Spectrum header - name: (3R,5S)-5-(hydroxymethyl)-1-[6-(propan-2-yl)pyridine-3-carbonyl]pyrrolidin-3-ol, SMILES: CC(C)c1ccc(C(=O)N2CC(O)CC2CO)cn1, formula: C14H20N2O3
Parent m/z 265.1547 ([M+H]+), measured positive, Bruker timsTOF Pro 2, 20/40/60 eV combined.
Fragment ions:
(265.155, 100)
(150.092, 26)
(148.076, 7)
(134.061, 10)
(121.089, 19)
(120.081, 5)
(107.073, 10)
(106.066, 15)
(79.054, 5)
(77.039, 4)
